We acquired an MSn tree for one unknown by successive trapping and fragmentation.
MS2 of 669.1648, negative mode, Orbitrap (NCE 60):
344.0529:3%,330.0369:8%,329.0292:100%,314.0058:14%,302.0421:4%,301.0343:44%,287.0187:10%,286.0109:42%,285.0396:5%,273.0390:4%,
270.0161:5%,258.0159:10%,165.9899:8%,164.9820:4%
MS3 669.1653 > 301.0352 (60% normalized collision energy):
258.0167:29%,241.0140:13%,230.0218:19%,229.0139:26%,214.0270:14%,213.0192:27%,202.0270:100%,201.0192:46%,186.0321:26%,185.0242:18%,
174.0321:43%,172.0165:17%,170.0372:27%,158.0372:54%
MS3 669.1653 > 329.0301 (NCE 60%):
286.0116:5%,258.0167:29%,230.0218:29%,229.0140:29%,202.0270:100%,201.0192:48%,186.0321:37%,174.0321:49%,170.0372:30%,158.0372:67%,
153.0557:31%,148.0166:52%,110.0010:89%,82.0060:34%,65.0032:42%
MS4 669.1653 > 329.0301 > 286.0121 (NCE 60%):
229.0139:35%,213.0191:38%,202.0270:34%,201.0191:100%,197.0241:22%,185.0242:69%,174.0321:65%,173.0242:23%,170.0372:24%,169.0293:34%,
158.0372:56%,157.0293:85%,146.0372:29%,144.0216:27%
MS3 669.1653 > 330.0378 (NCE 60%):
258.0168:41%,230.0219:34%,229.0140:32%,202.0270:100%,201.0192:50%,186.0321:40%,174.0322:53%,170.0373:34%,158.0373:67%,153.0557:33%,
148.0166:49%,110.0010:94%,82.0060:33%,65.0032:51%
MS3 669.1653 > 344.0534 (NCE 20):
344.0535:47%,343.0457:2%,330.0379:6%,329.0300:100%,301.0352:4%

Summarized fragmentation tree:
C29H33O18- -(C14H24O11)-> C15H9O7-
C29H33O18- -(C13H24O10)-> C16H9O8- -(C2H3O)-> C14H6O7-
C29H33O18- -(C13H23O10)-> C16H10O8-
C29H33O18- -(C12H21O10)-> C17H12O8-
ADDUCT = [M-H]-
FORMULA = C29H34O18
CLASS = Phenylpropanoids and polyketides > Flavonoids
NP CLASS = Shikimates and Phenylpropanoids / Flavonoids
SMILES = COc1c(O)cc(O)c2c(=O)c(OC3OC(CO)C(O)C(O)C3OC3OC(CO)C(O)C(O)C3O)c(-c3ccc(O)c(OC)c3)oc12
NAME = Limocitrin 3-O-sophoroside
